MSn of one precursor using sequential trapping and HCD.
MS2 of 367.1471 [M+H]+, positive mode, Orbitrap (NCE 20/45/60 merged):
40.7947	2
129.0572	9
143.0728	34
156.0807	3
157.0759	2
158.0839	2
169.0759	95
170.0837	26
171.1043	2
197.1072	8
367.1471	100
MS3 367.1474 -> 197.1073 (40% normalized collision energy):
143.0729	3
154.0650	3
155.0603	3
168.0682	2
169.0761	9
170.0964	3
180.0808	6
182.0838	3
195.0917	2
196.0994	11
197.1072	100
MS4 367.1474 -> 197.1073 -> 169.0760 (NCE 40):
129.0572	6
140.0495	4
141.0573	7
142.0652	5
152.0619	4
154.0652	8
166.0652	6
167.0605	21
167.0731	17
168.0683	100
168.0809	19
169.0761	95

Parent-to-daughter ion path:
C21H23N2O2S+ -(C8H10O2S)-> C13H13N2+ -(C2H4)-> C11H9N2+
FORMULA: C21H22N2O2S
SMILES: Cc1ccc(S(=O)(=O)c2cnc3ccccc3c2N2CCCC2)cc1C
